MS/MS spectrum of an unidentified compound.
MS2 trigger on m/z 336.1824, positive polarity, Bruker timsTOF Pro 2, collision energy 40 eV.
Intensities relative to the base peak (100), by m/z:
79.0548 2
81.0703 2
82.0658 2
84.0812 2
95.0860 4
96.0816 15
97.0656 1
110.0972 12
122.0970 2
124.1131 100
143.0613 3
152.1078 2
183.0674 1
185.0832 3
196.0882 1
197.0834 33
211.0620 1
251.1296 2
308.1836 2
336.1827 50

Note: [M+H]+ assumed; M = 336.1824 - 1.0073 = 335.1751 Da.
Accurate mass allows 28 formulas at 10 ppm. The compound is C19H21N5O (+1.5 ppm, 12 rings plus double bonds).
Working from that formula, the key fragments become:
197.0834 C11H9N4+, loss of C8H13NO
124.1131 C8H14N+, loss of C11H8N4O
110.0972 C7H12N+, loss of C12H10N4O
96.0816 C6H10N+, loss of C13H12N4O
95.0860 C7H11+, loss of C12H11N5O
Substructure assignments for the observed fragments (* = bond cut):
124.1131 *C12CCCN(CCC1)C2
These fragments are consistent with 5-{3-[4-(1H-pyrazol-3-yl)phenyl]-1,2,4-oxadiazol-5-yl}-1-azabicyclo[3.3.1]nonane, C19H21N5O (c1cc(-c2ccc(-c3noc(C45CCCN(CCC4)C5)n3)cc2)n[nH]1).
